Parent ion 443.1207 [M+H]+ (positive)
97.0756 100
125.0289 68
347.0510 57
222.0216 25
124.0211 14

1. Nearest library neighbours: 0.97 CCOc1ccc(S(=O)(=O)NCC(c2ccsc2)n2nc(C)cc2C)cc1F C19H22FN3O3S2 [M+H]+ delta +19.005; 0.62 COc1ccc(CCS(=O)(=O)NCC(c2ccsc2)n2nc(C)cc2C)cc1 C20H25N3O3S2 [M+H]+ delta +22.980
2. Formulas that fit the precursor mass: C21H22N4O3S2 (+0.2 ppm), C20H24ClFN2O4S (+1.1 ppm), C18H26ClF3N2OS2 (+1.6 ppm), C15H23N8O2PS2 (+2.5 ppm), C20H18F4N2O5 (-4.0 ppm); 154 CHNOPSFCl formulas within 5 ppm
3. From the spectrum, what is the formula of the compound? C21H22N4O3S2
4. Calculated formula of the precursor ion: C21H23N4O3S2+
5. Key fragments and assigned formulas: 347.0510 C16H15N2O3S2+; 222.0216 C10H8NO3S+; 125.0289 C6H7NS+; 124.0211 C6H6NS+; 97.0756 C5H9N2+
6. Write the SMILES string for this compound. Cc1cc(C)n(C(CNS(=O)(=O)c2ccc(-c3coc(C)n3)cc2)c2cccs2)n1
7. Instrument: Orbitrap ID-X
8. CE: NCE 20%
